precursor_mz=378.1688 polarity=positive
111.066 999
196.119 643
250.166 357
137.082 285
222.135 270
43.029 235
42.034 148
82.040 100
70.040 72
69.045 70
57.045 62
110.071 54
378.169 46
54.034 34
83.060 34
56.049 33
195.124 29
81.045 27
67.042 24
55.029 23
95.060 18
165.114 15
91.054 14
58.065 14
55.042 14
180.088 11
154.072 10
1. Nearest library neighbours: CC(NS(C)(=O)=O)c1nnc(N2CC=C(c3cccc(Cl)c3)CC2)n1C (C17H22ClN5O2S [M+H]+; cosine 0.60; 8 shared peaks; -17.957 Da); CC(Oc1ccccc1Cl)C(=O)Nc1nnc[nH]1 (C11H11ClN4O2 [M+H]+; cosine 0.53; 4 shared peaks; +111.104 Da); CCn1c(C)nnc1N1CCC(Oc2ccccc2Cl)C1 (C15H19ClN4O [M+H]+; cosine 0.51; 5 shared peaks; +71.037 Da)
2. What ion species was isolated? [M+H]+
3. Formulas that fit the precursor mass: C18H24ClN5O2 (-0.9 ppm), C16H20FN7O3 (+0.9 ppm), C13H25Cl2N9 (+1.4 ppm), C14H30F2NO4PS (+3.7 ppm), C12H29Cl2N5O4 (+4.9 ppm); 42 CHNOPSFCl formulas within 5 ppm
4. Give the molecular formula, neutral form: C18H24ClN5O2
5. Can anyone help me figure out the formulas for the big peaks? 250.166 C12H20N5O+; 222.135 C10H16N5O+; 196.119 C8H14N5O+; 137.082 C6H9N4+; 111.066 C4H7N4+; 82.040 C3H4N3+; 54.034 C3H4N+; 42.034 C2H4N+
6. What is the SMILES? CC(C)NC(=O)c1nnc(N2CCC(Oc3ccccc3Cl)CC2)n1C
7. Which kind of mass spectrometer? Orbitrap ID-X, MSn scans merged into one pseudo-MS2
8. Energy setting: stepped or merged NCE 20/40/45/60
